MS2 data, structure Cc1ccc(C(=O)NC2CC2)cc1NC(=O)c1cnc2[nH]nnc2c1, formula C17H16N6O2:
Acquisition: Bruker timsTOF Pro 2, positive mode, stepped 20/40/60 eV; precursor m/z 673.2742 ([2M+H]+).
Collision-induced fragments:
TALL: 252.078 280.083 337.141. MEDIUM: 119.025 206.072. SHORT: 134.061 309.136.
CCS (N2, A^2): 253.7
